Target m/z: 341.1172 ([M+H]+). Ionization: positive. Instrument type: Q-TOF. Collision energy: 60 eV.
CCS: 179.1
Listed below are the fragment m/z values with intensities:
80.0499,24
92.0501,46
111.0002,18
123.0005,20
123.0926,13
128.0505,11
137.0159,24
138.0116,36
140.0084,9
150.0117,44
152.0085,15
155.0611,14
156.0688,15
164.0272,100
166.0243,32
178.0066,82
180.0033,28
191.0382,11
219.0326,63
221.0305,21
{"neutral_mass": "340.1091", "precursor_ion": "C18H18ClN4O+", "fragments": "219.0326 C11H8ClN2O+; 92.0501 C6H6N+; 80.0499 C5H6N+", "formula": "C18H17ClN4O", "rdbe": "12", "groups": "amide; benzene ring; pyridine; imidazole; aryl chloride", "smiles": "Cc1[nH]c(-c2cccc(Cl)c2)nc1C(=O)N(C)Cc1ccccn1"}
